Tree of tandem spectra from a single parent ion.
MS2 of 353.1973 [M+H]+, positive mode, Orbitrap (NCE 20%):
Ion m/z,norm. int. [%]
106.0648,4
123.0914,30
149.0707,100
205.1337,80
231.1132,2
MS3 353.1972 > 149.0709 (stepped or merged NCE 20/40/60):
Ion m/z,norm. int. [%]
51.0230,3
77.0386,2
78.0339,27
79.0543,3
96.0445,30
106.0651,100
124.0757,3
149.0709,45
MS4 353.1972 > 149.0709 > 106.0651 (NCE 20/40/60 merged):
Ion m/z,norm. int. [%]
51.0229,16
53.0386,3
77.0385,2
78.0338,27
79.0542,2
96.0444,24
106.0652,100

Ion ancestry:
C20H25N4O2+ -(C12H16N2O)-> C8H9N2O+ -(CHNO)-> C7H8N+
1. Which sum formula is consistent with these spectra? C20H24N4O2
2. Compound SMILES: CC(NC(=O)NC1CCCN(Cc2ccccc2)C1=O)c1ccccn1
